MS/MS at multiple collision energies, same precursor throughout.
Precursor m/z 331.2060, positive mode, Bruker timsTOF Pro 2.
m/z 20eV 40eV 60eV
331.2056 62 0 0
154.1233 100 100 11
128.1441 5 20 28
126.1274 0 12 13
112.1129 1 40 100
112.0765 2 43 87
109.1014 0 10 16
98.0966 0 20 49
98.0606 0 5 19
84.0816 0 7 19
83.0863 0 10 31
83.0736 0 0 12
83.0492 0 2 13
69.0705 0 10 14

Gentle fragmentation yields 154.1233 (C9H16NO+) as the main ion, while stronger fragmentation makes 112.1129 (C7H14N+) the main ion.
Which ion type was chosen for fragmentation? [M+H]+. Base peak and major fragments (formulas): 154.1233 C9H16NO+, 128.1441 C8H18N+, 126.1274 C8H16N+, 112.1129 C7H14N+, 112.0765 C6H10NO+, 109.1014 C8H13+, 98.0966 C6H12N+, 98.0606 C5H8NO+. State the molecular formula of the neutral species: C16H30N2O3S. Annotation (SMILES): CC(C)C1CCN(C(=O)NCCS(=O)(=O)CC2CCC2)CC1. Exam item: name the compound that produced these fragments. N-(2-cyclobutylmethanesulfonylethyl)-4-(propan-2-yl)piperidine-1-carboxamide.
